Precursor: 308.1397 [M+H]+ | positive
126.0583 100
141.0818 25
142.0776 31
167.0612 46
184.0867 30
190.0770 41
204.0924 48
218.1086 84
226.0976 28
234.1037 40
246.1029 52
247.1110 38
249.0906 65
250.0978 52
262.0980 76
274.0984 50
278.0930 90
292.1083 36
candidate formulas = C9H19FN7O2P (+0.8 ppm), C15H18FN3O3 (-2.6 ppm), C15H21ClF3N (+3.1 ppm), C16H22NO3P (-4.3 ppm), C17H22ClNO2 (-4.8 ppm); 18 CHNOPSFCl formulas within 5 ppm
formula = C15H18FN3O3
smiles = CCc1ncnc(Nc2cc(OC)c(OC)c(OC)c2)c1F
instrument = Orbitrap ID-X
collision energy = NCE 60%
